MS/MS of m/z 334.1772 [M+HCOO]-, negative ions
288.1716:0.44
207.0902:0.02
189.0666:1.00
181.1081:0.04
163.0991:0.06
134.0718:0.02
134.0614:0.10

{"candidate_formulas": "C16H23N3O2 (-0.1 ppm), C11H24ClN7 (+2.9 ppm), C13H24FN3O3 (-4.1 ppm), C9H20FN9O (+5.2 ppm), C14H22F3N3 (+8.4 ppm); 10 CHNOPSFCl formulas within 10 ppm", "formula": "C16H23N3O2", "fragments": "288.1716 C16H22N3O2-, 189.0666 C10H9N2O2-, 134.0614 C8H8NO-", "smiles": "C(Cc1cccc(C(N)=O)c1)NC(=O)N1CCC(C)CC1", "instrument": "Bruker timsTOF Pro 2", "collision_energy": "20/40/60 eV combined", "ccs": "176.8"}
